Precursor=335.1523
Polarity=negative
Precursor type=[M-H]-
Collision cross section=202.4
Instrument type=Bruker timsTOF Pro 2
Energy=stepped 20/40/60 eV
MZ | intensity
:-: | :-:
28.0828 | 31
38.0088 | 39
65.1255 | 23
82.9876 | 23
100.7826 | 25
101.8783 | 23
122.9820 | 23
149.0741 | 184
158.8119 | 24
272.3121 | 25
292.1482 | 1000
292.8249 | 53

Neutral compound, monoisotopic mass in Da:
336.1598
What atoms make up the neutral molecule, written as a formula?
C16H21FN4O3
Degree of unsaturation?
8
Substructures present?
amide; imide; tertiary amine; urea; benzene ring; piperidine; aryl fluoride
Suggested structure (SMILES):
CC(C(=O)NC(N)=O)N1CCC(C(=O)Nc2ccc(F)cc2)CC1
